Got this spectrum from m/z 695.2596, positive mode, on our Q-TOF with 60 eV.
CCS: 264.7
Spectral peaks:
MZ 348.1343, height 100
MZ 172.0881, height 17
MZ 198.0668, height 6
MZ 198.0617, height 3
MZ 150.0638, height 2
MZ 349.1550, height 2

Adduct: [2M+H]+
Formula: C20H17N3O3
Precursor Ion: C40H35N6O6+
Fragments: 348.1343 C20H18N3O3+, 198.0668 C11H8N3O+, 172.0881 C10H10N3+
Smiles: O=C(Cc1ccc2c(c1)OCCO2)Nc1cnc(-c2ccccc2)nc1
Name: 2-(2,3-dihydro-1,4-benzodioxin-6-yl)-N-(2-phenylpyrimidin-5-yl)acetamide
